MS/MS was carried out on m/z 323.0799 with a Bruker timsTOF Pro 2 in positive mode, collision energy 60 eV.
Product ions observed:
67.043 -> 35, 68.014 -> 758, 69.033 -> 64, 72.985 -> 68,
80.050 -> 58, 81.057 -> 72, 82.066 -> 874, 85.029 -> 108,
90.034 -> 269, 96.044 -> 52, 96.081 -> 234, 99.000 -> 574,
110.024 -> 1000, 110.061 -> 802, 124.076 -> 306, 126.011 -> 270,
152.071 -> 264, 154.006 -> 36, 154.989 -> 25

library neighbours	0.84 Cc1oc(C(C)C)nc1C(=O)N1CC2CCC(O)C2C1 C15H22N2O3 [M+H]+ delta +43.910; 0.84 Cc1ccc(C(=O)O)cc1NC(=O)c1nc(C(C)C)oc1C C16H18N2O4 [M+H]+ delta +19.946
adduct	[M+H]+
candidate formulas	C15H15ClN2O4 (+1.8 ppm), C8H17F2N2O7P (-4.7 ppm), C7H20Cl2N6O2S (-6.0 ppm), C14H10N8S (-7.1 ppm); 86 CHNOPSFCl formulas within 10 ppm
formula	C15H15ClN2O4
precursor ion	C15H16ClN2O4+
fragments	152.071 C8H10NO2+, 126.011 C6H5ClN+, 124.076 C7H10NO+, 110.061 C6H8NO+, 110.024 C5H4NO2+, 96.081 C6H10N+, 90.034 C6H4N+, 82.066 C5H8N+
groups	carboxylic acid, amide, benzene ring, aryl chloride
smiles	Cc1oc(C(C)C)nc1C(=O)Nc1cc(Cl)cc(C(=O)O)c1
